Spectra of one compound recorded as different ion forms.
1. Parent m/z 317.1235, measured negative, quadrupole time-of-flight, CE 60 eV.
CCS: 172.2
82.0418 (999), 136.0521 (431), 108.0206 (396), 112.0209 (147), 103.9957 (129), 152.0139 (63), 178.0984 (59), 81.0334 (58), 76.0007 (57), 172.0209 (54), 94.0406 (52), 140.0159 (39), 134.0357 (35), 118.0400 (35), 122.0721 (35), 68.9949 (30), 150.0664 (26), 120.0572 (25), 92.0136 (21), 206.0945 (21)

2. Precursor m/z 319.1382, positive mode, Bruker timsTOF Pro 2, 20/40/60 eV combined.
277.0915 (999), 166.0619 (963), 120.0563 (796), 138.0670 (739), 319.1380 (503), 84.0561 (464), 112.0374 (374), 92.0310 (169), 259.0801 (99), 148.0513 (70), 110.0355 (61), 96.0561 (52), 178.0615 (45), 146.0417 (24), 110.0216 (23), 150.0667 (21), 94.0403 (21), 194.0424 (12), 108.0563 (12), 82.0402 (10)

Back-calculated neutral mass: 318.1308 from 317.1235 as [M-H]-, 318.1309 from 319.1382 as [M+H]+.
{"formula": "C13H17F3N4O2", "fragments": "from the [M+H]+ precursor, 277.0915 C10H12F3N4O2+; 166.0619 C7H8N3O2+; 112.0374 C3H5F3N+; 92.0310 C3H4F2N+; 84.0561 C3H6N3+", "smiles": "CC(C)n1nccc1NC(=O)C1CC(=O)N(CC(F)(F)F)C1"}
